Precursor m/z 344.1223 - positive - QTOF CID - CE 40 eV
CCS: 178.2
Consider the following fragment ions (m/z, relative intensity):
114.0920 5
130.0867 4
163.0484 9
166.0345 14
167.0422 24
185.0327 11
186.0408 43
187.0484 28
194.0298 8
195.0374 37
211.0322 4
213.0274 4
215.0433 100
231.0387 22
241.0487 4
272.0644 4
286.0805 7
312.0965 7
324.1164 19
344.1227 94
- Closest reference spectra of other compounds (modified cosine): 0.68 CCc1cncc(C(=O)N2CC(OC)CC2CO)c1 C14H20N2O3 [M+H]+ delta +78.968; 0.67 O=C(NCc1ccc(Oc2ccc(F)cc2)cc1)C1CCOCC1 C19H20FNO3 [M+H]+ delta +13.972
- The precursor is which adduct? [M+H]+
- Which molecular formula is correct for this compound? C15H16F3N3O3
- Which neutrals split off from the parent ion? FH (hydrogen fluoride) to 324.1164, CH4O (methanol) to 312.0965
- SMILES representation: COC1CC(CO)N(C(=O)c2ccc3nc(C(F)(F)F)cn3c2)C1
